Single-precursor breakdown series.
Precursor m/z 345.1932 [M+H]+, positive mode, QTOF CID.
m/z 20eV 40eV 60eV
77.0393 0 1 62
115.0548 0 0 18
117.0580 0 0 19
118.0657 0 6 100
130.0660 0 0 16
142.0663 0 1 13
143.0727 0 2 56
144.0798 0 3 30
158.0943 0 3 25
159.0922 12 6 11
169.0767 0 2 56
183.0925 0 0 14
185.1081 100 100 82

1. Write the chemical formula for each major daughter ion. 185.1081 C12H13N2+, 183.0925 C12H11N2+, 169.0767 C11H9N2+, 159.0922 C10H11N2+, 142.0663 C10H8N+, 77.0393 C6H5+
2. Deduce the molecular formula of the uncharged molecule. C18H24N4O3
3. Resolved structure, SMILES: CC(NC(=O)C(C)(C)NC(=O)OC)c1cnn(-c2ccccc2)c1C
